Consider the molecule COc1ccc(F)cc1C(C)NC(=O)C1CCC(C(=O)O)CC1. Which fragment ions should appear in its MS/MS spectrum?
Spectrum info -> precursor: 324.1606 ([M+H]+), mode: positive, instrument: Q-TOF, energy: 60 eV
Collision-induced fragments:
77.039 564
83.029 95
103.054 999
109.045 340
138.044 89
138.048 590
153.070 109
